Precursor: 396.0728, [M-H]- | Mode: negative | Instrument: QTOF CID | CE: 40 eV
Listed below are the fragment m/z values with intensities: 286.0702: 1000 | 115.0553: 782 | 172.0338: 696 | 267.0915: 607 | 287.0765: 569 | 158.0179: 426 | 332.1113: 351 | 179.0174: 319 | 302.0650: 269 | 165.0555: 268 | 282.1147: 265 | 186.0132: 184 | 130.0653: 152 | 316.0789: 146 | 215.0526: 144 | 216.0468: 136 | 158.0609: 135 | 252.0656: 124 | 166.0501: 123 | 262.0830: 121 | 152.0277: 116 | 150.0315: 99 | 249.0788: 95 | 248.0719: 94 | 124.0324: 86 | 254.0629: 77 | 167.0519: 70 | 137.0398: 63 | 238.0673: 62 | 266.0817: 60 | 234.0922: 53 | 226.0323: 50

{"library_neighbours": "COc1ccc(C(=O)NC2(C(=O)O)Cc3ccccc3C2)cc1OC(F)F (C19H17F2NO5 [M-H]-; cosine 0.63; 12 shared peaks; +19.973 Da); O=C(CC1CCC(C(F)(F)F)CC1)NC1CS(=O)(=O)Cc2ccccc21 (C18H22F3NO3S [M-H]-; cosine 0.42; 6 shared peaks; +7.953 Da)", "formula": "C18H17F2NO5S", "neutral_losses": "O2S (sulfur dioxide) to 332.1113", "smiles": "COc1ccc(C(=O)NC2CS(=O)(=O)Cc3ccccc32)cc1OC(F)F"}
